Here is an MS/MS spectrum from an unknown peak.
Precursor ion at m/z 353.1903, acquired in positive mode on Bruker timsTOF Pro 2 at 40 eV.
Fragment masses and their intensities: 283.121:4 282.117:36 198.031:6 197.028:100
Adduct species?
[M+H]+
Molecular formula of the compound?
C18H28N2O3S
Proposed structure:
CCN(CCCN1CCCC1)C(=O)c1ccc(C)c(S(C)(=O)=O)c1
